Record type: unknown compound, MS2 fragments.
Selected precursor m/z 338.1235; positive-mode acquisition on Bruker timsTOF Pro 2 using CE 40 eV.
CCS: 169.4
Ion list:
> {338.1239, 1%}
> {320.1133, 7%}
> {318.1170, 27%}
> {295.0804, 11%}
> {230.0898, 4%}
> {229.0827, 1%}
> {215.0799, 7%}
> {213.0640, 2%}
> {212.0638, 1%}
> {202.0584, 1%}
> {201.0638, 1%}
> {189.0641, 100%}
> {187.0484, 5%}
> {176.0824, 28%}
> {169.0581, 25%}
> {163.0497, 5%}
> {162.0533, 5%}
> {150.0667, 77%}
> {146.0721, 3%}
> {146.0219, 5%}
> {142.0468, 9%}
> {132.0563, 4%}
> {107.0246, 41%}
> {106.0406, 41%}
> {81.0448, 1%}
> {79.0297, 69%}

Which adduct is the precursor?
[M+H]+
The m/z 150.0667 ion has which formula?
C7H8N3O+
Give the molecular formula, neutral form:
C15H14F3N5O
How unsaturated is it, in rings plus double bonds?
10
Connectivity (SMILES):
O=C(c1cnccn1)N1CCN(c2ccc(C(F)(F)F)cn2)CC1
